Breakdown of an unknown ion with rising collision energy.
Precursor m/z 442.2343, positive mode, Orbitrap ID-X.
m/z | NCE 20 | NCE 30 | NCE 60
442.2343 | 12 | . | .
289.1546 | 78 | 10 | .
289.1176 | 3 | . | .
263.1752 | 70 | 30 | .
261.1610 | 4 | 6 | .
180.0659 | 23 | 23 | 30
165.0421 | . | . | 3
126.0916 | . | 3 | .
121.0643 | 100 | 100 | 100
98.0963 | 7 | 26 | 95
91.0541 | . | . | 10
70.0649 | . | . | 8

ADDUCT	[M+H]+
FRAGMENTS	289.1546 C16H21N2O3+, 263.1752 C15H23N2O2+, 180.0659 C9H10NO3+, 121.0643 C8H9O+, 98.0963 C6H12N+, 91.0541 C7H7+
FORMULA	C24H31N3O5
SMILES	COc1cccc(CNC(=O)C2(C)CCCN(C(=O)Nc3cc(OC)cc(OC)c3)C2)c1
NAME	N1-(3,5-DIMETHOXYPHENYL)-N3-[(3-METHOXYPHENYL)METHYL]-3-METHYLPIPERIDINE-1,3-DICARBOXAMIDE
